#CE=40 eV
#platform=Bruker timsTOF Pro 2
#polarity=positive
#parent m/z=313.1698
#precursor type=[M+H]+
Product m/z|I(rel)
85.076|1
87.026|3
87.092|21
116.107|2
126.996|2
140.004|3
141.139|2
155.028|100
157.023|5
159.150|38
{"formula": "C14H24N4O2S", "smiles": "CCc1cnc(NC(=O)N2CCN(C(CC)CO)CC2)s1", "name": "N-(5-ethyl-1,3-thiazol-2-yl)-4-(1-hydroxybutan-2-yl)piperazine-1-carboxamide"}
